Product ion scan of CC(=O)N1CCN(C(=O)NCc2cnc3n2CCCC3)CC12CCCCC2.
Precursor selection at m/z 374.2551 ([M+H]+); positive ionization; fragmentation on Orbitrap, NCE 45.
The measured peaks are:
- large (> 30 %): 178.098 135.092 123.091
- small (≤ 5 %): 181.134 86.060
